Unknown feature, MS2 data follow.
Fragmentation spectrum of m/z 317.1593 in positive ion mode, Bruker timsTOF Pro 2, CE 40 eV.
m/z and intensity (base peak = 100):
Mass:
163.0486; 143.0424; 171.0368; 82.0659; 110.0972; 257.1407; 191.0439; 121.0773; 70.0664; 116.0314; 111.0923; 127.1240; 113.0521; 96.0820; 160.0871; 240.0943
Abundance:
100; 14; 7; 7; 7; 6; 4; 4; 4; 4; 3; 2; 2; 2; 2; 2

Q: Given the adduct [M+H]+, what is the neutral mass? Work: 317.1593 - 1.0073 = 316.1520 Da.
Formula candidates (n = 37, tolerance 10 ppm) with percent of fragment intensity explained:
C14H19F3N4O +2.9 ppm, 89%
C12H16N10O +3.7 ppm, 81%
C11H20N6O5 +7.9 ppm, 82%
Formula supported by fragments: C14H19F3N4O, +2.9 ppm, RDBE 6.
The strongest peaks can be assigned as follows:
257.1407 C14H17N4O+, loss of F3H3
171.0368 C7H5F2N2O+, loss of C7H15FN2
163.0486 C6H6F3N2+, loss of C8H14N2O
110.0972 C7H12N+, loss of C7H8F3N3O
82.0659 C5H8N+, loss of C9H12F3N3O
Fragment-to-structure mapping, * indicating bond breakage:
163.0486 *Cn1cc(C)c(C(F)(F)F)n1
Identified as Cc1cn(CC(=O)N(C2CC2)C2CCNC2)nc1C(F)(F)F (molecular formula C14H19F3N4O).
